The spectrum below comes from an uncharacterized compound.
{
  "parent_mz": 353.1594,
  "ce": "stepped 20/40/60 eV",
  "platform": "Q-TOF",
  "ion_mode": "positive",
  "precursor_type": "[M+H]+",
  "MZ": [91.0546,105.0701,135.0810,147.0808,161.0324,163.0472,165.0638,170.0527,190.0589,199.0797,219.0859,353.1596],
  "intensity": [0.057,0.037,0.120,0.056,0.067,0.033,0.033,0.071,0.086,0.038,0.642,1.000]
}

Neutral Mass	352.1511
Formula	C17H19F3N4O
Rdbe	9
Smiles	COc1ccc2c(c1)CN(c1nc(N(C)C)cc(C(F)(F)F)n1)CC2
